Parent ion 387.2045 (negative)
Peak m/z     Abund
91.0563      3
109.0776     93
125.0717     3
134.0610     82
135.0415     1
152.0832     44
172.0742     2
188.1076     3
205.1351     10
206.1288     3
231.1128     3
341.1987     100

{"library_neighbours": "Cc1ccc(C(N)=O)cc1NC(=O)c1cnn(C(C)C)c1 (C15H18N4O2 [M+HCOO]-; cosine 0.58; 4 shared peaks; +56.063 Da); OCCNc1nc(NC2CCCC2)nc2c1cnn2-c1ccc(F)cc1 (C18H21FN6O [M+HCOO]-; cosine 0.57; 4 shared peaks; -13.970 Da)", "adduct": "[M+HCOO]-", "formula": "C19H26N4O2", "smiles": "CCCn1cc(C(=O)NC(C)C(C)NC(=O)c2ccccc2C)cn1", "name": "2-methyl-N-{3-[(1-propyl-1H-pyrazol-4-yl)formamido]butan-2-yl}benzamide", "instrument": "Bruker timsTOF Pro 2", "collision_energy": "40 eV", "ccs": "197.3"}
